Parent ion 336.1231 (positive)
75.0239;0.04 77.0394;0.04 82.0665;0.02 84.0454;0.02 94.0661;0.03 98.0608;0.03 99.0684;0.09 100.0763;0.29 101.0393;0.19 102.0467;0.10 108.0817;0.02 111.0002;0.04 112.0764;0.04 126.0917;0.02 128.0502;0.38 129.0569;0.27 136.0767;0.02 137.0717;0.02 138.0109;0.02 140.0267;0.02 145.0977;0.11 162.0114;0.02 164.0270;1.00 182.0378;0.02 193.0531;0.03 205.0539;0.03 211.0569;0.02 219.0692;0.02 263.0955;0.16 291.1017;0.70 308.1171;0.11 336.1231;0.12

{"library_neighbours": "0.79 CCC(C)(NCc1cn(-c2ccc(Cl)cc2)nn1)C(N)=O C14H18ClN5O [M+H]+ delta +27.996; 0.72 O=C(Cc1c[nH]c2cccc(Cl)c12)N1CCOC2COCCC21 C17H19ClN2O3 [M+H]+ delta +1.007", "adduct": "[M+H]+", "candidate_formulas": "C15H18ClN5O2 (+2.7 ppm), C8H20F2N5O5P (-3.5 ppm), C18H16F3NO2 (+7.5 ppm), C12H19ClF5N3 (-8.8 ppm), C20H18ClN3 (-9.3 ppm); 68 CHNOPSFCl formulas within 10 ppm", "formula": "C15H18ClN5O2", "fragments": "291.1017 C14H16ClN4O+, 145.0977 C6H13N2O2+, 112.0764 C6H10NO+, 111.0002 C6H4Cl+, 100.0763 C5H10NO+, 77.0394 C6H5+, 75.0239 C6H3+", "smiles": "CC1OCCN(Cc2cn(-c3ccc(Cl)cc3)nn2)C1C(N)=O", "instrument": "Bruker timsTOF Pro 2", "collision_energy": "stepped 20/40/60 eV", "ccs": "180.1"}
